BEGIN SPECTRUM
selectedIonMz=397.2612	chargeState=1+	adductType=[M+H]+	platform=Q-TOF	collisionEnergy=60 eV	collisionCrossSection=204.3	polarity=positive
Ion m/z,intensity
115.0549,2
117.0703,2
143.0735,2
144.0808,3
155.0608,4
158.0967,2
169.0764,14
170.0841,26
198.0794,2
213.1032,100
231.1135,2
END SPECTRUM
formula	C23H32N4O2
smiles	Cc1cc(C)cc(-n2nc(C(=O)N3CCCC(C4CC(N)CCO4)C3)cc2C)c1
